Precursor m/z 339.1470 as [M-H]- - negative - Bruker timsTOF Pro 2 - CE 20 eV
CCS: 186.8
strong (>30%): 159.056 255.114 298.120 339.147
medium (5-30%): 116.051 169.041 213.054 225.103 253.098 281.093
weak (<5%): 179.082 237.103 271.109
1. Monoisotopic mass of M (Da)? 340.1535
2. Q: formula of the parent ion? C18H19N4O3-
3. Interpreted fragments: 298.120 C16H16N3O3-; 255.114 C15H15N2O2-; 159.056 C9H7N2O-
4. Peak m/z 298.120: C16H16N3O3-
5. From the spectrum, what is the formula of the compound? C18H20N4O3
6. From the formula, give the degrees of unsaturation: 11
7. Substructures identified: amide; nitrile; benzene ring
8. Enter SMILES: Cc1noc(C(NC(=O)c2ccc(C#N)cc2C)C2CCOCC2)n1
